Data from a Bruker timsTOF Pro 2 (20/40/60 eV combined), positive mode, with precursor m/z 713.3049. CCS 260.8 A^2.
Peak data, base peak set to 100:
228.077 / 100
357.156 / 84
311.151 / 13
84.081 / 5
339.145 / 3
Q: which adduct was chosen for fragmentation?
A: [2M+H]+
Q: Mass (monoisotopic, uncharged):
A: 356.1485
Q: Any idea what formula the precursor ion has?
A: C36H41N8O8+
Q: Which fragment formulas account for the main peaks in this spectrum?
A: 357.156 C18H21N4O4+; 311.151 C17H19N4O2+; 228.077 C12H10N3O2+
Q: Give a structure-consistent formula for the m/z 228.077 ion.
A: C12H10N3O2+
Q: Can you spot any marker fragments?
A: 84.081 = tetrahydropyridinium (piperidine type)
Q: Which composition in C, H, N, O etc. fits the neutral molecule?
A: C18H20N4O4
Q: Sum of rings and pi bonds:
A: 11
Q: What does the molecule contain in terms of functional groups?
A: carboxylic acid, amide, benzene ring, piperidine, pyrazole
Q: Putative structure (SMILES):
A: C(=O)(Nc1cccc(C(=O)N2CCCCC2C(=O)O)c1)c1cnn(C)c1
